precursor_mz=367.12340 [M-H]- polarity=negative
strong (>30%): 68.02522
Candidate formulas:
C19H20N4O2S (-0.1 ppm), C9H24ClF2N6O3P (+0.7 ppm), C13H25ClF4N2OS (-1.5 ppm), C12H23F3O9 (+3.4 ppm), C17H27Cl2FO3 (-3.9 ppm); 52 CHNOPSFCl formulas within 5 ppm
What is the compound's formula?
C19H20N4O2S
Q: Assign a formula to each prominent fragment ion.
68.02522 C2H2N3-
Structure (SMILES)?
O=S(=O)(Nc1ccc(Cn2cncn2)cc1)c1ccc2c(c1)CCCC2
Name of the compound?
N-{4-[(1H-1,2,4-TRIAZOL-1-YL)METHYL]PHENYL}-5,6,7,8-TETRAHYDRONAPHTHALENE-2-SULFONAMIDE
Instrument:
Orbitrap ID-X
Which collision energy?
60% (normalized)
